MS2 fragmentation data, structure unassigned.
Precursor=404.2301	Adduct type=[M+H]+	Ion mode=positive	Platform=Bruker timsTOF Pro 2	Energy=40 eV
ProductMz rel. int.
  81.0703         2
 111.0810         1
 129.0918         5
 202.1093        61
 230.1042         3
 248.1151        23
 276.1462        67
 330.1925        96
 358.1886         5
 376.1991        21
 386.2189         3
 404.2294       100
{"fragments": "330.1925 C17H24N5O2+; 276.1462 C13H18N5O2+; 202.1093 C10H12N5+", "neutral_losses": "C3H6O2 (C3H6O2 (methyl acetate or propionic acid)) to 330.1925", "formula": "C20H29N5O4", "groups": "ester, alcohol, aniline nitrogen, pyrrolidine, imidazole, pyrimidine", "smiles": "CCOC(=O)C1(C)CCN(c2ncnc3c2ncn3CC2(CO)CCOCC2)C1"}
